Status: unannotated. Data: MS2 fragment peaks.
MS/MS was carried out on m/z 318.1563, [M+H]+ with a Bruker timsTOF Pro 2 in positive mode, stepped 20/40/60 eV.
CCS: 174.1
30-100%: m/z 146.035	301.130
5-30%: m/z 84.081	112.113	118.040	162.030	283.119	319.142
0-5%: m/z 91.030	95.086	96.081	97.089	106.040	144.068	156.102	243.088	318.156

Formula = C15H19N5O3
Groups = amide; alcohol; pyrrolidine; pyrazole; pyrimidine
Name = 7-[2-(2-hydroxypropan-2-yl)pyrrolidine-1-carbonyl]pyrazolo[1,5-a]pyrimidine-3-carboxamide
Smiles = CC(C)(O)C1CCCN1C(=O)c1ccnc2c(C(N)=O)cnn12
